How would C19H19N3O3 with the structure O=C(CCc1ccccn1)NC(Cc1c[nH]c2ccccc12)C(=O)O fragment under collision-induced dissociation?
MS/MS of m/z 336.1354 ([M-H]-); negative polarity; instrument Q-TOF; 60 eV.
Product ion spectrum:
strong (>30%): 116.0499 [C8H6N-] 142.0664 [C10H8N-]
medium (5-30%): 74.0244 [C2H4NO2-] 92.0499 [C6H6N-] 104.0502 [C7H6N-] 130.0659 [C9H8N-] 132.0445 [C8H6NO-]
